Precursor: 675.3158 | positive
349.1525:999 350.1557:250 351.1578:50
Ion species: [2M+Na]+
What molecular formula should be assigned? C19H22N2O3
Which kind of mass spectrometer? Bruker timsTOF Pro 2
Collision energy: 20 eV
CCS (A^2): 248.0
